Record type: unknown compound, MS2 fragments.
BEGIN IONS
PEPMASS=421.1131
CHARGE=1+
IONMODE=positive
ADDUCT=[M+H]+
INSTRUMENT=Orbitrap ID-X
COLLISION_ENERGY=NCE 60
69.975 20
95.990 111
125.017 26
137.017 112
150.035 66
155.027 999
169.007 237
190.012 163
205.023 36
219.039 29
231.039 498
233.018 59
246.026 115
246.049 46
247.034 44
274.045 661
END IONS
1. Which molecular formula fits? C22H17FN4O2S
2. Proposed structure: Cc1nc2c(=O)n(CC(=O)N3CCc4ccccc43)nc(-c3ccc(F)cc3)c2s1
